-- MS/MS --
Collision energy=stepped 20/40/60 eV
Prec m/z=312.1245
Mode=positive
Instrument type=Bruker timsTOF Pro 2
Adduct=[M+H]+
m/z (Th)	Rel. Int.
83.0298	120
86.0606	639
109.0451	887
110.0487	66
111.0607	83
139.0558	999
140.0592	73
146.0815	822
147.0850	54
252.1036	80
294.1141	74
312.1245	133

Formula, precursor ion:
C15H19FNO5+
Propose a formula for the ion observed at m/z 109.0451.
C7H6F+
Formula:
C15H18FNO5
What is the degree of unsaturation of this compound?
7
Identify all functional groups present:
carboxylic acid, amide, methoxy, benzene ring, morpholine, aryl fluoride
State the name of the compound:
2-{4-[2-(5-fluoro-2-methoxyphenyl)acetyl]morpholin-3-yl}acetic acid
Best-matching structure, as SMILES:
Fc1ccc(OC)c(CC(=O)N2CCOCC2CC(=O)O)c1
